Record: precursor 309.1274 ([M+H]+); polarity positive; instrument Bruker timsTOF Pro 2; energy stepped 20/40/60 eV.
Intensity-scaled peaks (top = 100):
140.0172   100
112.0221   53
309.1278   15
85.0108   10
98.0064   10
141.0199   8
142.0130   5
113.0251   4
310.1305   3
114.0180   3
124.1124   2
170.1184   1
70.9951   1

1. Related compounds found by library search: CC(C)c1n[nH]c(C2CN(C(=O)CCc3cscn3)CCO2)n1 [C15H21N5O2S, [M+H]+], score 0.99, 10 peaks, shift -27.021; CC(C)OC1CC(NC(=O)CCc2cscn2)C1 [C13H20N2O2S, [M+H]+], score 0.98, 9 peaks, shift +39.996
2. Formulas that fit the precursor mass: C15H18ClFN4 (-0.9 ppm), C15H20N2O3S (+2.1 ppm), C15H23ClF2S (+7.8 ppm), C7H19ClF2N6O3 (+8.4 ppm); 41 CHNOPSFCl formulas within 10 ppm
3. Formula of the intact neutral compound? C15H20N2O3S
4. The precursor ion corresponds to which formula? C15H21N2O3S+
5. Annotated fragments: 140.0172 C6H6NOS+; 112.0221 C5H6NS+; 98.0064 C4H4NS+
6. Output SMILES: C(=O)(O)C1CC2CCCCC2N1C(=O)CCc1cscn1
